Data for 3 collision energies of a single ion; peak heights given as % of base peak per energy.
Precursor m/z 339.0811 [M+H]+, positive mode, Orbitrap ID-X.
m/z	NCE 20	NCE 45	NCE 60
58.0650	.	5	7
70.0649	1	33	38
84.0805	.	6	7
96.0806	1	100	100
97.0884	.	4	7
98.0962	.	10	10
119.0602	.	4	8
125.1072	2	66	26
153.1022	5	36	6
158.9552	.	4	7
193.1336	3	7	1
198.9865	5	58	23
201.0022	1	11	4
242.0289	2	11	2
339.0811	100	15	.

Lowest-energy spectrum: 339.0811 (C14H20BrN4O+) on top. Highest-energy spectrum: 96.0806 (C6H10N+) on top.
{"fragments": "242.0289 C9H13BrN3+, 201.0022 C7H10BrN2+, 198.9865 C7H8BrN2+, 153.1022 C8H13N2O+, 125.1072 C7H13N2+, 96.0806 C6H10N+, 70.0649 C4H8N+", "formula": "C14H19BrN4O", "name": "3-{3-[(4-bromo-1H-pyrazol-1-yl)methyl]azetidin-1-yl}-1-cyclopropylpyrrolidin-2-one", "smiles": "O=C1C(N2CC(Cn3cc(Br)cn3)C2)CCN1C1CC1"}
